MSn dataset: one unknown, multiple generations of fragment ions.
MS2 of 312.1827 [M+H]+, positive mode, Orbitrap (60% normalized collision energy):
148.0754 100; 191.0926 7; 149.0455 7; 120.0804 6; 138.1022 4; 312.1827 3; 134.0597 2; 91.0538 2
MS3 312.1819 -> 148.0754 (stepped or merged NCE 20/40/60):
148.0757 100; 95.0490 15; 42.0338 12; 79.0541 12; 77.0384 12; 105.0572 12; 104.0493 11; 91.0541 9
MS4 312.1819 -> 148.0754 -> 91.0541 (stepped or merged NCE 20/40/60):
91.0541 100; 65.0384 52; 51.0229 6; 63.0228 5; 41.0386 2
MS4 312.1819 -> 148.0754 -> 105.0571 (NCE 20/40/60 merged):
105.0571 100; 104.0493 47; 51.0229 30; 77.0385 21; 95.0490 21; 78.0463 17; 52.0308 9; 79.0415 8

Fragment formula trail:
C17H22N5O+ -(C8H12N4)-> C9H10NO+ -(C2H3NO)-> C7H7+
C17H22N5O+ -(C8H12N4)-> C9H10NO+ -(C2H3O)-> C7H7N+
Formula	C17H21N5O
Smiles	CN(C)c1ccc(C(=O)Nc2cnc(N3CCCC3)nc2)cc1
Name	4-(DIMETHYLAMINO)-N-[2-(PYRROLIDIN-1-YL)PYRIMIDIN-5-YL]BENZAMIDE
